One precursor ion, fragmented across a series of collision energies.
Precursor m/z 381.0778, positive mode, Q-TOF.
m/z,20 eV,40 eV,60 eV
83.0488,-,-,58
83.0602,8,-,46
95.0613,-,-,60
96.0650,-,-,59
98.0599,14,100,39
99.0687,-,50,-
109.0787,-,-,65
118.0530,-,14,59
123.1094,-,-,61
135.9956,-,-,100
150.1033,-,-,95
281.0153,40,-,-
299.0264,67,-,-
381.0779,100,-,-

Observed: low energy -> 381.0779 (C16H18ClN4O3S+) base peak; high energy -> 135.9956 (C7H3ClN+) base peak.
ADDUCT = [M+H]+
FORMULA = C16H17ClN4O3S
SMILES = Cn1cc(C2OCCCC2NS(=O)(=O)c2ccc(Cl)cc2C#N)cn1
